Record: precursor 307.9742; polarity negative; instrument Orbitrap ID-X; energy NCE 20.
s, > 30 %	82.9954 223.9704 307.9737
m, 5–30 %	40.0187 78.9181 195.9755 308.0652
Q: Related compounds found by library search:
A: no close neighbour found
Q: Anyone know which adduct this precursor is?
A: [M-H]-
Q: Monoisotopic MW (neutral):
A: 308.9823
Q: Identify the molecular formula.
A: C13H12BrNOS
Q: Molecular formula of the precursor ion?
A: C13H11BrNOS-
Q: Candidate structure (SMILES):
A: c1(C(C)NC(=O)c2cccs2)ccc(Br)cc1
